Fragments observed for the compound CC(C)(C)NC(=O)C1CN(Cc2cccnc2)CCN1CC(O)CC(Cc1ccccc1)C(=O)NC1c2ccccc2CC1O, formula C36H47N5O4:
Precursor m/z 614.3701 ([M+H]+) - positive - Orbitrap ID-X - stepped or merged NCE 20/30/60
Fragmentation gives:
large (over 30%):
97.0756 [C5H9N2+]
medium (5 to 30%):
92.0491 [C6H6N+] 123.0913 [C7H11N2+] 133.0644 [C9H9O+] 175.0751 [C11H11O2+] 188.1064 [C12H14NO+] 277.2019 [C15H25N4O+] 364.2014 [C22H26N3O2+] 421.2357 465.2864 [C27H37N4O3+] 614.3702 [C36H48N5O4+]
small (up to 5%):
68.0491 [C4H6N+] 94.0647 [C6H8N+] 98.0834 [C5H10N2+] 121.0755 [C7H9N2+] 320.1642 [C21H22NO2+]
